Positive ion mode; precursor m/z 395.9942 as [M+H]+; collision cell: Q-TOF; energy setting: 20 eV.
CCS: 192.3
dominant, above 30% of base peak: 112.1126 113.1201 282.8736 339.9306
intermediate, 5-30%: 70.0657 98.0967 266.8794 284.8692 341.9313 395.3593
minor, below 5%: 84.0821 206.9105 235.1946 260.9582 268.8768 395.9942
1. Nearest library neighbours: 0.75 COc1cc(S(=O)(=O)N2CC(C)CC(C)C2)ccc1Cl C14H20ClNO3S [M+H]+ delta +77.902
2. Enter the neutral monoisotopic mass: 394.9861
3. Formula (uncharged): C13H18BrNO4S2
4. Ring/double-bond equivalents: 5
5. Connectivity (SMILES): COC(=O)c1cc(Br)c(S(=O)(=O)N(CC(C)C)C2CC2)s1
